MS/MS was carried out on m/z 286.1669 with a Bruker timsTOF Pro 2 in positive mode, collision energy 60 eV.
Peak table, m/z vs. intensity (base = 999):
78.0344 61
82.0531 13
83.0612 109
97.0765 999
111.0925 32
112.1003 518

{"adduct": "[M+H]+", "fragments": "112.1003 C6H12N2+; 111.0925 C6H11N2+; 97.0765 C5H9N2+; 83.0612 C4H7N2+; 78.0344 C5H4N+", "formula": "C15H19N5O", "rdbe": "9", "smiles": "CCN1CCN(C(=O)c2ccccn2)CC1c1ncc[nH]1"}
